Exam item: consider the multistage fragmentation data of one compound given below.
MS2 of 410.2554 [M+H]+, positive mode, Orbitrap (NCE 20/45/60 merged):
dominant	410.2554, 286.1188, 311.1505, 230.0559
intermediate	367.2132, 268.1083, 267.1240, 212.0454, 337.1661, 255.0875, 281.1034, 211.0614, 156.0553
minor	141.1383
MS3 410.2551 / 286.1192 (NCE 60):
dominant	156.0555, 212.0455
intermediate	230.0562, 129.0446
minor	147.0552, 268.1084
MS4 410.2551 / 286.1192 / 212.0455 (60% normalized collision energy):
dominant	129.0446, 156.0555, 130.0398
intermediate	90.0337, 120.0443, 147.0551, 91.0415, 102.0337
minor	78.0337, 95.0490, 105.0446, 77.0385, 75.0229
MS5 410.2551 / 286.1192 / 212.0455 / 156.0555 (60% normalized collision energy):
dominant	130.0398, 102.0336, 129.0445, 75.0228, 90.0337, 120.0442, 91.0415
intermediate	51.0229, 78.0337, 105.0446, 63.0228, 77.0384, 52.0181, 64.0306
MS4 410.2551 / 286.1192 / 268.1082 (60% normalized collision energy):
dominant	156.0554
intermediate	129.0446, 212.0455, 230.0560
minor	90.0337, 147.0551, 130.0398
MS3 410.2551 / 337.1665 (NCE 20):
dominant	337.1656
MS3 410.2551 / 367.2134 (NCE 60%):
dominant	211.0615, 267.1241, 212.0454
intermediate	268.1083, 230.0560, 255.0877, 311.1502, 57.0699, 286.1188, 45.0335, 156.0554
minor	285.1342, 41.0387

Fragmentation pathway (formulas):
C23H32N5O2+, minus C5H18NO2 gives C18H14N4+
C23H32N5O2+, minus C4H11N gives C19H21N4O2+
C23H32N5O2+, minus C2H5N gives C21H27N4O2+
1. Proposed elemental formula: C23H31N5O2
2. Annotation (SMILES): CC(C)CN1CCN(C(=O)c2cc3c(=O)n(CC(C)C)c4ccccc4n3n2)CC1
3. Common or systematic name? 5-(2-METHYLPROPYL)-2-[4-(2-METHYLPROPYL)PIPERAZINE-1-CARBONYL]-4H,5H-PYRAZOLO[1,5-A]QUINOXALIN-4-ONE
